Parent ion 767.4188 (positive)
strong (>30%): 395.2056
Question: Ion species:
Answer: [2M+Na]+
Question: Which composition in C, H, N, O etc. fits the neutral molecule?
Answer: C20H28N4O3
Question: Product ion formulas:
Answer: 395.2056 C20H28N4NaO3+
Question: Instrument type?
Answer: Bruker timsTOF Pro 2
Question: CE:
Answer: 20 eV
Question: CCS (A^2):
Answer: 275.0
